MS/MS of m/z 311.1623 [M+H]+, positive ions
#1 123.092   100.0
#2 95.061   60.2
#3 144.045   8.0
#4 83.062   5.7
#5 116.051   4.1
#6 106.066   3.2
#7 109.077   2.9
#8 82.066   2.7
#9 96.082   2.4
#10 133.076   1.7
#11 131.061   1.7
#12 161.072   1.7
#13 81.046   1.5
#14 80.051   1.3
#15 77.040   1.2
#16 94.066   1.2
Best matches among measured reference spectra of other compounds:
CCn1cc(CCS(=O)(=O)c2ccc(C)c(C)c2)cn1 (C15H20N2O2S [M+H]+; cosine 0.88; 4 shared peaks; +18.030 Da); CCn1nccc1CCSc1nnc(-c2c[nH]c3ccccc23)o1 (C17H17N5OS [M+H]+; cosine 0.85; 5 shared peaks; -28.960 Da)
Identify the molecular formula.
C16H18N6O
Canonical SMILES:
Cc1cc(CC(C)NC(=O)c2cn(-c3ccccc3)nn2)n[nH]1
Instrument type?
Bruker timsTOF Pro 2
Collision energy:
40 eV
Collision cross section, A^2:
180.8
